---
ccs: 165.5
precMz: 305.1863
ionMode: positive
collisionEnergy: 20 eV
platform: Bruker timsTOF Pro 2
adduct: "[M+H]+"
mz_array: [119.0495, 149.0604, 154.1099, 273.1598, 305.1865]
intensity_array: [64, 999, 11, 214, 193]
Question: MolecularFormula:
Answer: C17H24N2O3
Question: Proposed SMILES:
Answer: COCc1ccccc1C(=O)N1CCN(C2CCOC2)CC1
